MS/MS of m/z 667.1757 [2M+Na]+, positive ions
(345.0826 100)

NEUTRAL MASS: 322.0929
FORMULA: C16H13F3N2O2
INSTRUMENT: Bruker timsTOF Pro 2
COLLISION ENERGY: 40 eV
CCS: 230.1
